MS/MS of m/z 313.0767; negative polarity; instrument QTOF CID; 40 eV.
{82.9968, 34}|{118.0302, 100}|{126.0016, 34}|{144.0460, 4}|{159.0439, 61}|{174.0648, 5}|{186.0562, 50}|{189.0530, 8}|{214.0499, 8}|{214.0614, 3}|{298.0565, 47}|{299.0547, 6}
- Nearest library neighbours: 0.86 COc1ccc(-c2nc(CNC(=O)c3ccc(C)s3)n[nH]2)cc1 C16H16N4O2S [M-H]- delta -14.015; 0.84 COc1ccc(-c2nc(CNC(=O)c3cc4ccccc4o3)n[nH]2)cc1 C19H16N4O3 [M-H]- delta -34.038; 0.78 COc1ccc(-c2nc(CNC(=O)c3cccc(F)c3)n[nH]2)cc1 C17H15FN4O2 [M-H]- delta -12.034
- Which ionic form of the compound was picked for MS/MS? [M-H]-
- From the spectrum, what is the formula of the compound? C15H14N4O2S
- Precursor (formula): C15H13N4O2S-
- Compute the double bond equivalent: 11
- Tentative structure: COc1ccc(-c2nc(CNC(=O)c3cccs3)n[nH]2)cc1
- Compound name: N-{[5-(4-methoxyphenyl)-1H-1,2,4-triazol-3-yl]methyl}thiophene-2-carboxamide
